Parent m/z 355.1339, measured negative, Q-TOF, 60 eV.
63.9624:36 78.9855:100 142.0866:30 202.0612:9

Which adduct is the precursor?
[M+HCOO]-
Elemental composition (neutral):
C15H22N2O3S
Identify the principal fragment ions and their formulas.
78.9855 CH3O2S-; 63.9624 O2S-
Count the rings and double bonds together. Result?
6
Groups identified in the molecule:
amide; sulfone; tertiary amine; benzene ring
Identify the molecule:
N-[2-(1,1-dioxo-1lambda6-thiomorpholin-4-yl)ethyl]-2-phenylpropanamide
Assigned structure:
CC(C(=O)NCCN1CCS(=O)(=O)CC1)c1ccccc1
